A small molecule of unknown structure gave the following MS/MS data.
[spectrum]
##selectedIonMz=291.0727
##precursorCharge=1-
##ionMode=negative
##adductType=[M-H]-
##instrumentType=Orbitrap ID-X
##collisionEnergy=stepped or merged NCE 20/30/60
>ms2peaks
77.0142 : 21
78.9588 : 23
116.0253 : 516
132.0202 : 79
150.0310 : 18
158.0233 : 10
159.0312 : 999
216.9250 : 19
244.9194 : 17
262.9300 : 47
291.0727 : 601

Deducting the [M-H]- adduct from the precursor gives 291.0727 + 1.0073 = 292.0800 Da.
Candidates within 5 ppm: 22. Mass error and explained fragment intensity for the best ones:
C8H16F3N2O4P 0.0 ppm, 64%
C12H20O4S2 -1.1 ppm, 58%
C13H13FN4OS +1.9 ppm, 93%
C12H12N4O5 -2.7 ppm, 94%
Result: C12H12N4O5 (-2.7 ppm, RDBE 9). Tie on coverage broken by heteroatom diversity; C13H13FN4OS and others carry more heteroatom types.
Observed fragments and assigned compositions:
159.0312 C7H3N4O-, loss of an anhydropentose (C5H8O4)
132.0202 C6H2N3O-, loss of C6H9NO4
116.0253 C6H2N3-, loss of C6H9NO5
Annotation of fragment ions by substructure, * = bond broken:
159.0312 *n1cc(C#N)c2c(=O)[nH]cnc21
132.0202 *c1cn(*)c2nc[nH]c(=O)c12
Which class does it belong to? Nucleosides, nucleotides, and analogues > Pyrrolopyrimidine nucleosides and nucleotides
The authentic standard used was Jaspamycin, C12H12N4O5, SMILES N#Cc1cn(C2OC(CO)C(O)C2O)c2nc[nH]c(=O)c12.
Stereochemistry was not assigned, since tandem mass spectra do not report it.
